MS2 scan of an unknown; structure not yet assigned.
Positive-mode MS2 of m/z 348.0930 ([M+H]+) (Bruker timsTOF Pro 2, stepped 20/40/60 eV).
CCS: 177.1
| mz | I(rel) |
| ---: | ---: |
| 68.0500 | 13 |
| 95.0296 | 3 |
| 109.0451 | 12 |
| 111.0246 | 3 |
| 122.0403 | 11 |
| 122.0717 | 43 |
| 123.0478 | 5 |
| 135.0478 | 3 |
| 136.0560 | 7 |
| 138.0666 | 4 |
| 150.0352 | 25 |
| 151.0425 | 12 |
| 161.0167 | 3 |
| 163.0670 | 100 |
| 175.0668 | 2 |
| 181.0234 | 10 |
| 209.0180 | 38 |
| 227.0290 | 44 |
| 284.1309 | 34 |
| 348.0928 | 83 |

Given [M+H]+, one obtains M = 348.0930 - 1.0073 = 347.0857 Da.
At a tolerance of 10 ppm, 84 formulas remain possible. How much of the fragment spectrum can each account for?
C15H14FN5O2S +1.4 ppm, 97%
C12H15F2N5O3S -1.9 ppm, 87%
C14H16ClF2N3O3 +2.6 ppm, 87%
C13H19FN3O3PS -3.3 ppm, 87%
C14H19ClFN3O2S -3.8 ppm, 87%
Formula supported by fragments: C15H14FN5O2S, +1.4 ppm, RDBE 11.
Reading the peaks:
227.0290 C9H8FN2O2S+, loss of C6H7N3
209.0180 C9H6FN2OS+, loss of C6H9N3O
181.0234 C8H6FN2S+, loss of C7H9N3O2
163.0670 C9H8FN2+, loss of C6H7N3O2S
122.0717 C6H8N3+, loss of C9H7FN2O2S
109.0451 C7H6F+, loss of C8H9N5O2S; fluorobenzyl
95.0296 C6H4F+, loss of C9H11N5O2S
Give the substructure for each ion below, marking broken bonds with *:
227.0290 *S(=O)(=O)c1nccn1-c1cccc(F)c1
163.0670 *c1nccn1-c1cccc(F)c1
122.0717 *Cc1nc(C2CC2)n[nH]1
95.0296 *c1cccc(F)c1
Solution: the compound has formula C15H14FN5O2S and SMILES O=S(=O)(Cc1nc(C2CC2)n[nH]1)c1nccn1-c1cccc(F)c1.
